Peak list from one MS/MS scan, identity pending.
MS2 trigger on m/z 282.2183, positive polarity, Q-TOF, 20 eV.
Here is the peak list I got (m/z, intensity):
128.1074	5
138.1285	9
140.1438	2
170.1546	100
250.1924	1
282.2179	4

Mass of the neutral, [M+H]+ basis: 282.2183 - 1.0073 = 281.2110 Da
Formula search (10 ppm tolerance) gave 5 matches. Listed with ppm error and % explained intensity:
C8H27N9S 0.0 ppm, 85%
C12H28FN3O3 -1.6 ppm, 1%
C15H27N3O2 +2.5 ppm, 100%
C8H24FN9O +8.0 ppm, 91%
Discriminating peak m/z 138.1285: C15H27N3O2 explains as C9H16N+; C8H24FN9O has no candidate.
Fragment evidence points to C15H27N3O2; deviation +2.5 ppm, 4 rings plus double bonds.
Which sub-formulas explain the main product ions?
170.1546 C10H20NO+, loss of C5H8N2O
138.1285 C9H16N+, loss of C6H12N2O2
128.1074 C7H14NO+, loss of C8H14N2O
Structural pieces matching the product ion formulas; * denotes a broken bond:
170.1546 *CN1CCCC1(CCC)COC
138.1285 *CN1CCCC1(C*)CCC
In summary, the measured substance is CCCc1noc(CN2CCCC2(CCC)COC)n1, of composition C15H27N3O2.
Caveat: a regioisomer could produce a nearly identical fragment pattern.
